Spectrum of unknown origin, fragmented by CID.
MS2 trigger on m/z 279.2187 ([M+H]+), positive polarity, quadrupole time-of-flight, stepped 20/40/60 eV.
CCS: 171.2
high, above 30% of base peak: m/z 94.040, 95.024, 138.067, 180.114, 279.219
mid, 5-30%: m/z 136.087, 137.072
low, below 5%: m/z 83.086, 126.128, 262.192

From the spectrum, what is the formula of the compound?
C15H26N4O
Tentative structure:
CC(C)n1ccc(C(=O)NCCN2CCCC2(C)C)n1
Which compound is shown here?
N-[2-(2,2-dimethylpyrrolidin-1-yl)ethyl]-1-(propan-2-yl)-1H-pyrazole-3-carboxamide
